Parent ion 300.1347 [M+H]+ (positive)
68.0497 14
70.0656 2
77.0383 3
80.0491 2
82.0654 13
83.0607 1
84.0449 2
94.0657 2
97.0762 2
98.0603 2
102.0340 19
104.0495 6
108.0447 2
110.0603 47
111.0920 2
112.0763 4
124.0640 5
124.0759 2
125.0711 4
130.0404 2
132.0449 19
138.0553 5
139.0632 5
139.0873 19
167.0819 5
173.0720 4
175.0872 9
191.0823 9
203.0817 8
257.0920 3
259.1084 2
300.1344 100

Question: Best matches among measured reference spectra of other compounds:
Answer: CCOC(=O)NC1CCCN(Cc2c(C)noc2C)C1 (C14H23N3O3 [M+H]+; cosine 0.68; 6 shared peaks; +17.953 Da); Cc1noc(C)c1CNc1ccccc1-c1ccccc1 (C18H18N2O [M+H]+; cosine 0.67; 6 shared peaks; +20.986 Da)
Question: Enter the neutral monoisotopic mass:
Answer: 299.1270
Question: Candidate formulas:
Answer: C8H19ClFN7O2 (+0.5 ppm), C16H17N3O3 (+1.4 ppm), C14H22NO4P (-4.1 ppm), C11H17F4N3O2 (+5.8 ppm); 32 CHNOPSFCl formulas within 10 ppm
Question: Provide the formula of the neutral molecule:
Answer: C16H17N3O3
Question: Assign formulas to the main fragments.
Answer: 191.0823 C10H11N2O2+, 175.0872 C10H11N2O+, 139.0873 C7H11N2O+, 132.0449 C8H6NO+, 110.0603 C6H8NO+, 102.0340 C7H4N+, 82.0654 C5H8N+, 68.0497 C4H6N+
Question: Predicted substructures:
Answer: amide, nitrile, benzene ring
Question: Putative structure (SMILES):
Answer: Cc1noc(C)c1CN(C)C(=O)COc1cccc(C#N)c1
Question: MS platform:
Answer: Bruker timsTOF Pro 2
Question: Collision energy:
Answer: stepped 20/40/60 eV
Question: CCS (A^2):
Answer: 158.4
